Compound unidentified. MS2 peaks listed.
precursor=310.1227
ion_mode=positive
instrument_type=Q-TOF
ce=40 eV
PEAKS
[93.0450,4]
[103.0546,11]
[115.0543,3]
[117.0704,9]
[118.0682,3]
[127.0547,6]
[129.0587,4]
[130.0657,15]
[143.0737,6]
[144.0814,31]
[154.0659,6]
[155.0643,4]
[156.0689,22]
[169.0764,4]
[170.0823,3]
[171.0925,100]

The [M+H]+ assignment implies a neutral mass of 310.1227 - 1.0073 = 309.1154 Da.
With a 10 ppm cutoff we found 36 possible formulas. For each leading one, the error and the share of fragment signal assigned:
C14H17ClFN5 -0.7 ppm, 99%
C14H19N3O3S +2.3 ppm, 100%
C10H18F2N5O2P -3.9 ppm, 99%
C8H20N7O2PS +5.6 ppm, 100%
C12H16FN7S -5.7 ppm, 100%
Peak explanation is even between C14H19N3O3S and C12H16FN7S. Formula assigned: C14H19N3O3S (+2.3 ppm, RDBE 7).
Top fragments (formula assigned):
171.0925 C11H11N2+, loss of C3H9NO3S
169.0764 C11H9N2+, loss of C3H11NO3S
154.0659 C11H8N+, loss of C3H12N2O3S
103.0546 C8H7+, loss of C6H13N3O3S
Annotated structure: 2-methoxy-N-{1-[3-(1H-pyrazol-1-yl)phenyl]ethyl}ethane-1-sulfonamide (C14H19N3O3S), COCCS(=O)(=O)NC(C)c1cccc(-n2cccn2)c1
